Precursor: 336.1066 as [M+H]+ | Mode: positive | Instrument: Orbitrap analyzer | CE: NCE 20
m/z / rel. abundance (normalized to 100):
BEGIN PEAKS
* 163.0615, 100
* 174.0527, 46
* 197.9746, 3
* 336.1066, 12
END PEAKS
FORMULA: C15H12F3N5O
FRAGMENTS: 174.0527 C8H7F3N+; 163.0615 C7H7N4O+
SMILES: c1cnn2c(C(=O)NC(C)c3ccc(C(F)(F)F)nc3)ccnc12
